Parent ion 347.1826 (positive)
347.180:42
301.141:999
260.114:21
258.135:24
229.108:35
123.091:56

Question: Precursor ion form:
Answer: [M+H]+
Question: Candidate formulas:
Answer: C16H22N6O3 (0.0 ppm), C16H27F5S (-0.1 ppm), C13H26ClF3N4O (+1.7 ppm), C13H23FN6O4 (-3.3 ppm); 24 CHNOPSFCl formulas within 5 ppm
Question: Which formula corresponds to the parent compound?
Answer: C16H22N6O3
Question: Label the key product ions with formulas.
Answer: 301.141 C14H17N6O2+
Question: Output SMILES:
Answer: CCOCCn1c(-n2nc(C)c(C)c2C)nc2c1c(=O)[nH]c(=O)n2C
Question: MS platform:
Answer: Orbitrap ID-X
Question: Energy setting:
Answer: NCE 30
